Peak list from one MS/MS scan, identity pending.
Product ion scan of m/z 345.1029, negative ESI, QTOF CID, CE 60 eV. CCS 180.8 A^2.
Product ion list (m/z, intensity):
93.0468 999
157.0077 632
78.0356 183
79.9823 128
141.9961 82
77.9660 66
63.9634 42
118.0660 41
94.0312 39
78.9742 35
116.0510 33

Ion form [M-H]-; neutral M computed as 345.1029 + 1.0073 = 346.1102.
Against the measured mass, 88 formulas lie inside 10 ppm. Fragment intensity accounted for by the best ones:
C16H18N4O3S +0.6 ppm, 100%
C13H19FN4O4S -2.7 ppm, 100%
C10H19N8O2PS +3.6 ppm, 100%
Tied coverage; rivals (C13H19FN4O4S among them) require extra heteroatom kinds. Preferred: C16H18N4O3S, +0.6 ppm, RDBE 10.
Fragment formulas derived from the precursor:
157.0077 C5H5N2O2S-, loss of C11H12N2O
141.9961 C5H4NO2S-, loss of C11H13N3O
118.0660 C8H8N-, loss of C8H9N3O3S
94.0312 C5H4NO-, loss of C11H13N3O2S
93.0468 C5H5N2-, loss of C11H12N2O3S
79.9823 H2NO2S-, loss of C16H15N3O
78.0356 C5H4N-, loss of C11H13N3O3S
77.9660 NO2S-, loss of C16H17N3O
63.9634 O2S-, loss of C16H17N4O
Compound: N-{[(2R,3S)-1-methyl-5-oxo-2-(pyridin-3-yl)pyrrolidin-3-yl]methyl}pyridine-3-sulfonamide. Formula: C16H18N4O3S. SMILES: CN1C(=O)CC(CNS(=O)(=O)c2cccnc2)C1c1cccnc1.
